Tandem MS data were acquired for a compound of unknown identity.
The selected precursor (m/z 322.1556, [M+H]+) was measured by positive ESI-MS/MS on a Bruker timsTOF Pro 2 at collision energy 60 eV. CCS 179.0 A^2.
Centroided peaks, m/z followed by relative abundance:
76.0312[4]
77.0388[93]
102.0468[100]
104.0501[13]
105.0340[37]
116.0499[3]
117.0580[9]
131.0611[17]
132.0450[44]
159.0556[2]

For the [M+H]+ case the neutral comes to 322.1556 - 1.0073 = 321.1483 Da.
Filtering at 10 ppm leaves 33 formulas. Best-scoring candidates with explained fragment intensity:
C16H20FN3O3 -1.7 ppm, 100%
C19H19N3O2 +1.9 ppm, 100%
C12H16FN9O +6.7 ppm, 100%
C16H23N3O2S -8.6 ppm, 100%
Result: C19H19N3O2 (+1.9 ppm, RDBE 12). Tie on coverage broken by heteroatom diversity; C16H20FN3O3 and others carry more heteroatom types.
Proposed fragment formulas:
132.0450 C8H6NO+, loss of C11H14N2O
131.0611 C8H7N2+, loss of C11H13NO2
117.0580 C8H7N+, loss of C11H13N2O2
105.0340 C7H5O+, loss of C12H15N3O; benzoyl
104.0501 C7H6N+, loss of C12H14N2O2
77.0388 C6H5+, loss of C13H15N3O2; phenyl
76.0312 C6H4+, loss of C13H16N3O2
Bond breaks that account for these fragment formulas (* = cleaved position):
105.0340 *C(=O)c1ccccc1
104.0501 *NC(*)c1ccccc1
The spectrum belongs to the C19H19N3O2 compound N(C(=O)c1ccccc1)C(c1ccccc1)c1noc(CCC)n1.
